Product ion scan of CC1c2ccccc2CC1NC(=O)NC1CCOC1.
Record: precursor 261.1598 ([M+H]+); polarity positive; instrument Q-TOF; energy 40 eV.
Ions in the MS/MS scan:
131.086:999 91.054:603 88.076:224 116.062:162 129.070:148 71.049:124 115.054:55 70.065:43
CCS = 160.4
